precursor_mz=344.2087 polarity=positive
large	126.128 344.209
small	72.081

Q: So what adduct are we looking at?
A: [M+H]+
Q: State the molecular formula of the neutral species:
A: C18H25N5O2
Q: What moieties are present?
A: amide; tertiary amine; pyridine
Q: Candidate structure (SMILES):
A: CC(C(=O)NCCc1noc(-c2ccccn2)n1)N1CCCCCC1
Q: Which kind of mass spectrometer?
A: Bruker timsTOF Pro 2
Q: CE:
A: 20/40/60 eV combined
Q: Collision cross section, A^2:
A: 181.9
